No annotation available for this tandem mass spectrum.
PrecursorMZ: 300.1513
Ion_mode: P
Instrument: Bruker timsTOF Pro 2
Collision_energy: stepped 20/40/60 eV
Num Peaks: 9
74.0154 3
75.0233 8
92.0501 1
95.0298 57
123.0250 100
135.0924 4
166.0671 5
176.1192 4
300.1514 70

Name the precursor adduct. [M+H]+. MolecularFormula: C17H18FN3O. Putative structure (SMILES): Cc1cccc(N2CCN(C(=O)c3ccc(F)cc3)CC2)n1.
